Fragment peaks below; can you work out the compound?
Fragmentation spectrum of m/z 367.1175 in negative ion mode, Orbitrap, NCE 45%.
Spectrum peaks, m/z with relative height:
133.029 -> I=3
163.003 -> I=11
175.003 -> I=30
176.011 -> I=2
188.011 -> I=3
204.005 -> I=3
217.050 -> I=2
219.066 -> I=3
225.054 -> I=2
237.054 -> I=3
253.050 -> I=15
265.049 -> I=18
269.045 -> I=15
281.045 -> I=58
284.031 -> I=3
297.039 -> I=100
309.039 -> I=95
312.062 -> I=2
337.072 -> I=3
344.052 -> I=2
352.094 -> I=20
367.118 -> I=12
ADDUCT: [M-H]-
NEUTRAL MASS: 368.1260
FORMULA: C21H20O6
CLASS: Flavonoids / Flavones
NAME: Icaritin
SMILES: c1(=O)c(O)c(-c2ccc(OC)cc2)oc2c(CC=C(C)C)c(O)cc(O)c12
REPORTED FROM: Epimedium wushanense, Epimedium diphyllum and others
